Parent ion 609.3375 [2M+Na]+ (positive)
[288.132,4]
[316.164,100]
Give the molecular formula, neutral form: C15H23N3O3. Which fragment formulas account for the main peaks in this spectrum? 316.164 C15H23N3NaO3+; 288.132 C13H19N3NaO3+. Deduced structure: CCOC(=O)C1(C(C)C)CCN(C(=O)c2cc(C)n[nH]2)C1. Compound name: ethyl 1-(3-methyl-1H-pyrazole-5-carbonyl)-3-(propan-2-yl)pyrrolidine-3-carboxylate. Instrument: Bruker timsTOF Pro 2. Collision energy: 60 eV. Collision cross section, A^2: 246.8.
